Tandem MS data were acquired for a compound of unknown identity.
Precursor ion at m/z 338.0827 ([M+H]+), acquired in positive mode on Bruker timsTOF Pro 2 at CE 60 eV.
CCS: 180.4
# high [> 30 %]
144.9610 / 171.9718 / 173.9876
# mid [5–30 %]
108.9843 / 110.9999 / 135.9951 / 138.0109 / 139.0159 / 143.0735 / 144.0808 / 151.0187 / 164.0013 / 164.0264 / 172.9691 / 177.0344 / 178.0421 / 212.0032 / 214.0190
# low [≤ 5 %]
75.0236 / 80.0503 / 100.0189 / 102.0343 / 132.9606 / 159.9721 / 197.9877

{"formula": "C16H17Cl2N3O", "smiles": "N#CC1(C(=O)NC2CCN(c3ccc(Cl)cc3Cl)C2)CCC1", "name": "1-cyano-N-[1-(2,4-dichlorophenyl)pyrrolidin-3-yl]cyclobutane-1-carboxamide"}
